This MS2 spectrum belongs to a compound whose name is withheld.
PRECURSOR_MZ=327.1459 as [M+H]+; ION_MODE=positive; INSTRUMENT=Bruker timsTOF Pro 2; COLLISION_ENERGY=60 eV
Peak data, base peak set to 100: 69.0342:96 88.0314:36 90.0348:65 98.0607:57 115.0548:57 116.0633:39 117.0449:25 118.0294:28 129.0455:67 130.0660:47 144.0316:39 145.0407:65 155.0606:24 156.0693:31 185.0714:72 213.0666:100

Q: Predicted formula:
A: C17H18N4O3
Q: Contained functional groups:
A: amide, lactam, benzene ring
Q: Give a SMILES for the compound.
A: c1ccc(C(=O)NC2CCN(C)C2=O)cc1-c1noc(C2CC2)n1
